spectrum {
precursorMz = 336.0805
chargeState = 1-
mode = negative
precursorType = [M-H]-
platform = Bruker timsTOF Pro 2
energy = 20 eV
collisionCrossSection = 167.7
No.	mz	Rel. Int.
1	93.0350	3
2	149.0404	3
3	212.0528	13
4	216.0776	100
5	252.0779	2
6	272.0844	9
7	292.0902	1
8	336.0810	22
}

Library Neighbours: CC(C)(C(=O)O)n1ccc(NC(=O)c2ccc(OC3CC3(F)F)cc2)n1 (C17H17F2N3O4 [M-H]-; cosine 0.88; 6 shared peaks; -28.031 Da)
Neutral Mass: 337.0874
Formula: C15H13F2N3O4
Fragments: 272.0844 C14H11FN3O2-, 216.0776 C11H10N3O2-, 212.0528 C10H8F2NO2-
Smiles: O=C(O)Cn1ccc(NC(=O)c2ccc(OC3CC3(F)F)cc2)n1
